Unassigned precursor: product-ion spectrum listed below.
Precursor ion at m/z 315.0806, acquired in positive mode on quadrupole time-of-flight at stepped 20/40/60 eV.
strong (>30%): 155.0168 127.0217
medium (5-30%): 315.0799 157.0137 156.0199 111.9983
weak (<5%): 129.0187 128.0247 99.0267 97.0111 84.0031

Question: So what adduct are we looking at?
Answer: [M+H]+
Question: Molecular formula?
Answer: C16H14N2O3S
Question: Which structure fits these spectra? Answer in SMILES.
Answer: COC(=O)c1ccc(Cn2cnc3ccc(C)cc3c2=O)s1
